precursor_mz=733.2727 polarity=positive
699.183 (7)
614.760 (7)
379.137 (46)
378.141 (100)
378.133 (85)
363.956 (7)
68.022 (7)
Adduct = [2M+Na]+
Formula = C20H21NO5
Smiles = COc1ccc2c(c1)CC(C(=O)NCC(C(=O)O)c1ccccc1)CO2
Instrument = Bruker timsTOF Pro 2
Collision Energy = 40 eV
Ccs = 251.7
